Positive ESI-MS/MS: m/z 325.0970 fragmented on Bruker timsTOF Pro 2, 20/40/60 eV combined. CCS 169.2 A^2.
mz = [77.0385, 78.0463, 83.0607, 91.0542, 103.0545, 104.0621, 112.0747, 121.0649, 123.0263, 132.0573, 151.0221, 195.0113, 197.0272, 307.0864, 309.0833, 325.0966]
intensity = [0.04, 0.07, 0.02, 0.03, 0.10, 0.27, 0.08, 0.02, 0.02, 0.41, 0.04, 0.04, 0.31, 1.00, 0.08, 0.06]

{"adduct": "[M+H]+", "neutral_mass": "324.0892", "candidate_formulas": "C8H19F2N2O7P (-0.2 ppm), C13H16N4O4S (+1.5 ppm), C8H17ClN8O2S (+4.2 ppm); 73 CHNOPSFCl formulas within 10 ppm", "formula": "C13H16N4O4S", "diagnostic_ions": "77.0385 = phenyl", "smiles": "Cc1cc(C)c(S(=O)(=O)Nc2nnn(C)c2C)cc1C(=O)O"}
